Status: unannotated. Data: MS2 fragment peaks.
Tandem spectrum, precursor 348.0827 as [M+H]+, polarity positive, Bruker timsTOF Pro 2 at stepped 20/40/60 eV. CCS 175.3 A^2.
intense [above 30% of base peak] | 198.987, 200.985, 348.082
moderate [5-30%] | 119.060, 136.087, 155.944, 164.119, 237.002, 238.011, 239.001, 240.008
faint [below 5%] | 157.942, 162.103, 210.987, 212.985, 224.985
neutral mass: 347.0746
precursor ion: C15H19BrN5+
fragments: 238.011 C10H11BrN2+; 198.987 C7H8BrN2+; 164.119 C9H14N3+; 136.087 C7H10N3+; 119.060 C7H7N2+
formula: C15H18BrN5
rdbe: 9
groups: aniline nitrogen, pyridine, piperidine, aryl bromide
smiles: Brc1cncc(N2CCCC(c3nncn3C3CC3)C2)c1
